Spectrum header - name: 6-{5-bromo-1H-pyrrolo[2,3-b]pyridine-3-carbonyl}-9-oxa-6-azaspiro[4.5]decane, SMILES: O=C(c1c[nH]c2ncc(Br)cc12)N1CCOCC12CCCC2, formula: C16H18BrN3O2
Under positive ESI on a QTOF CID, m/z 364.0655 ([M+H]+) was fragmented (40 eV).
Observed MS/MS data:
79.0545:2 81.0721:5 118.0529:9 140.1077:27 147.0550:2 195.9625:9 196.9724:26 209.9843:4 222.9510:34 224.9666:100 252.9871:2 265.9882:2 364.0658:34
